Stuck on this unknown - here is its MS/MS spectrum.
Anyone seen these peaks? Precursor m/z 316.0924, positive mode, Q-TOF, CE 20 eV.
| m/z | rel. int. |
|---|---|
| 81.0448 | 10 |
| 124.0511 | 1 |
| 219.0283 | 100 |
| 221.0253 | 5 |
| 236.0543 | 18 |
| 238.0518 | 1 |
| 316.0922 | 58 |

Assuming [M+H]+, what neutral mass results? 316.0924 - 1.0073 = 315.0851 Da.
Accurate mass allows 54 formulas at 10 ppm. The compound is C16H14FN3OS (+3.1 ppm, 11 rings plus double bonds).
Can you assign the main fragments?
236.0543 C12H11FNOS+, loss of C4H4N2
219.0283 C12H8FOS+, loss of C4H7N3
81.0448 C4H5N2+, loss of C12H10FNOS
Likely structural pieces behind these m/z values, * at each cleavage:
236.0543 *NC(=O)c1cc(-c2ccc(F)cc2)c(C)s1
219.0283 *C(=O)c1cc(-c2ccc(F)cc2)c(C)s1
81.0448 *Cc1ncc[nH]1
Verdict: 4-(4-fluorophenyl)-N-[(1H-imidazol-2-yl)methyl]-5-methylthiophene-2-carboxamide, formula C16H14FN3OS, SMILES C(=O)(NCc1ncc[nH]1)c1cc(-c2ccc(F)cc2)c(C)s1.
